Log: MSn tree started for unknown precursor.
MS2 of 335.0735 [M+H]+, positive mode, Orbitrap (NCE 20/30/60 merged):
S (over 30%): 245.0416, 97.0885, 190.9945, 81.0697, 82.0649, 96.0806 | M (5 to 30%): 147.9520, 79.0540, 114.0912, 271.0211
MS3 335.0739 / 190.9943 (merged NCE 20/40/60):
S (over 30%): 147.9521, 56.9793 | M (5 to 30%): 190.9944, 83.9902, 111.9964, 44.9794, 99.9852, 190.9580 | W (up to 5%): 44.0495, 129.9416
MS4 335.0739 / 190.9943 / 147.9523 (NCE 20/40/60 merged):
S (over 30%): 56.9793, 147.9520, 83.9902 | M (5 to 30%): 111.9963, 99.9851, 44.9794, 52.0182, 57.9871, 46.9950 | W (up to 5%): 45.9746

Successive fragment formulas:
C12H19N2O5S2+, minus C7H12O3 gives C5H7N2O2S2+, minus C2H5N gives C3H2NO2S2+
Question: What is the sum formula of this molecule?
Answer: C12H18N2O5S2
Question: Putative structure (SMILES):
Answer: CCOCC1CCCN(S(=O)(=O)c2csnc2C(=O)O)C1
Question: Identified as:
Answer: 4-{[3-(ethoxymethyl)piperidin-1-yl]sulfonyl}-1,2-thiazole-3-carboxylic acid
